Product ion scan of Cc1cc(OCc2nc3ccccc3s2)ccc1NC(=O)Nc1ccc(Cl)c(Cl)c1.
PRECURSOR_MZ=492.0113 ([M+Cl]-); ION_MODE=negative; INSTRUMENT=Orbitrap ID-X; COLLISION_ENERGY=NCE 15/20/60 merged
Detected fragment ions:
over 30%: [159.9724 [C6H4Cl2N-] 456.0325 [C22H16Cl2N3O2S-]]
5 to 30%: [121.0530 134.0068 [C7H4NS-] 148.0225 [C8H6NS-] 295.0533 308.0110 492.0090]
